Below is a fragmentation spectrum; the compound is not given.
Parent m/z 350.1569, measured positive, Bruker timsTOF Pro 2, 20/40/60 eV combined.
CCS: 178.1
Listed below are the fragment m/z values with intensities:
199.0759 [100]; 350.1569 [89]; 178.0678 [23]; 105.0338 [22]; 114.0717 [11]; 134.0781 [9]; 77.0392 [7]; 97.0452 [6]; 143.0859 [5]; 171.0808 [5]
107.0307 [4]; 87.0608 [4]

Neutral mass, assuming [M+H]+: 350.1569 - 1.0073 = 349.1496 Da.
formula_candidates=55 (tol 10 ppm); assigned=C19H21F2NO3; error=+1.9 ppm; rdbe=9
Annotated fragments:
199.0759 C13H11O2+, loss of C6H11F2NO
178.0678 C7H10F2NO2+, loss of C12H12O
134.0781 C6H10F2N+, loss of C13H12O3
114.0717 C6H9FN+, loss of C13H13FO3
105.0338 C7H5O+, loss of C12H17F2NO2
It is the C19H21F2NO3 compound drawn as Cc1oc(-c2ccccc2)c(C(=O)N2CCC(O)(C(F)F)CC2)c1C.
